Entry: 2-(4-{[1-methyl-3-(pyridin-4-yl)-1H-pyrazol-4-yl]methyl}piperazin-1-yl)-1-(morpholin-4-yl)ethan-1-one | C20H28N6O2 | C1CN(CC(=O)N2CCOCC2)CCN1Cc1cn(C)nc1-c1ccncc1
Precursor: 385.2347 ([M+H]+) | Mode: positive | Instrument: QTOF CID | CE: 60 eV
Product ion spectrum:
104.0497 19
117.0577 17
118.0650 12
128.0500 6
129.0572 7
131.0608 25 C8H7N2+
143.0610 11 C9H7N2+
143.0735 11
145.0768 25 C9H9N2+
155.0610 14 C10H7N2+
156.0630 22
157.0641 62
170.0721 9 C10H8N3+
171.0800 24
172.0879 100 C10H10N3+
Ion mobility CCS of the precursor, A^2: 194.3
